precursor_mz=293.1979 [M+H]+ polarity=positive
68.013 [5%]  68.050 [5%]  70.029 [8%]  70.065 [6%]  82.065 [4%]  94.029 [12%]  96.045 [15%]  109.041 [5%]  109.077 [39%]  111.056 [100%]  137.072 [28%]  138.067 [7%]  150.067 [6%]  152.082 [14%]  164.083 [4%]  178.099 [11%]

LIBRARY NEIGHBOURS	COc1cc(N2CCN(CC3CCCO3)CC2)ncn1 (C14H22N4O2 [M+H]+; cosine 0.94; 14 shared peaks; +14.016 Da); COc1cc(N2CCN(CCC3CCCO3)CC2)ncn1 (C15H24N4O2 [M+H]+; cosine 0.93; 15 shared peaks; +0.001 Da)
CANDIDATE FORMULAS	C15H24N4O2 (+2.4 ppm), C13H29N2O3P (-3.3 ppm), C14H28O6 (+7.0 ppm); 10 CHNOPSFCl formulas within 10 ppm
FORMULA	C15H24N4O2
GROUPS	methoxy; tertiary amine; piperazine; pyrimidine
SMILES	n1cnc(OC)cc1N1CCN(CCOC2CCC2)CC1
NAME	4-[4-(2-cyclobutoxyethyl)piperazin-1-yl]-6-methoxypyrimidine
INSTRUMENT	Bruker timsTOF Pro 2
COLLISION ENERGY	60 eV
CCS	175.5
